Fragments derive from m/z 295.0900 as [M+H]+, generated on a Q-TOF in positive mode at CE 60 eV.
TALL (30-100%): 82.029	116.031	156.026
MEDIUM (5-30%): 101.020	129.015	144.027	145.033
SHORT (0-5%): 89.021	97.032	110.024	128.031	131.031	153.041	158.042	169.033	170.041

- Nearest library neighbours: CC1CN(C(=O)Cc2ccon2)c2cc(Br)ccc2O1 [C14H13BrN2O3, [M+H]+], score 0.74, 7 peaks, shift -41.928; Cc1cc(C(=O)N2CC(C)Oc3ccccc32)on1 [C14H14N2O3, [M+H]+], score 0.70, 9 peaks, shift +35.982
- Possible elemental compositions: C9H16ClFN6S (-0.8 ppm), C15H16FO3P (+2.1 ppm), C14H12F2N2O3 (+3.8 ppm), C9H10F4N6O (-8.5 ppm); 51 CHNOPSFCl formulas within 10 ppm
- Give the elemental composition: C14H12F2N2O3
- Which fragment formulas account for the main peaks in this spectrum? 156.026 C7H4F2NO+; 145.033 C6H5F2NO+; 129.015 C6H3F2O+; 116.031 C5H4F2N+; 101.020 C5H3F2+
- Molecular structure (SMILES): CC1CN(C(=O)Cc2ccon2)c2cc(F)c(F)cc2O1
